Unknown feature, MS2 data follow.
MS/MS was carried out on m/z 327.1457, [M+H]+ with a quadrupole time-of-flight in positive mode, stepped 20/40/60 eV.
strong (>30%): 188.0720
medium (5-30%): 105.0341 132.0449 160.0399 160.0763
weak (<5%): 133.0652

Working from [M+H]+: M = 327.1457 - 1.0073 = 326.1384 Da.
46 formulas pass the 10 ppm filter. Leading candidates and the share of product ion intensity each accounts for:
C10H18N10OS -0.5 ppm, 100%
C17H18N4O3 +1.6 ppm, 100%
C14H19FN4O4 -1.9 ppm, 100%
Candidate C17H18N4O3 preferred (+1.6 ppm, RDBE 11); candidates such as C10H18N10OS achieve the same coverage only with more heteroatom kinds.
Peak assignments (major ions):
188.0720 C11H10NO2+, loss of C6H9N3O
160.0763 C10H10NO+, loss of C7H9N3O2
160.0399 C9H6NO2+, loss of C8H13N3O
132.0449 C8H6NO+, loss of C9H13N3O2
Which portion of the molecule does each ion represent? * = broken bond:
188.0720 *C(=O)c1cc2ccc(OCC)cc2[nH]1
160.0763 *c1cc2ccc(OCC)cc2[nH]1
160.0399 *Oc1ccc2cc(C(*)=O)[nH]c2c1
132.0449 *Oc1ccc2cc(*)[nH]c2c1
Best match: N-[(5-cyclopropyl-1,3,4-oxadiazol-2-yl)methyl]-6-ethoxy-1H-indole-2-carboxamide (C17H18N4O3), SMILES CCOc1ccc2cc(C(=O)NCc3nnc(C4CC4)o3)[nH]c2c1
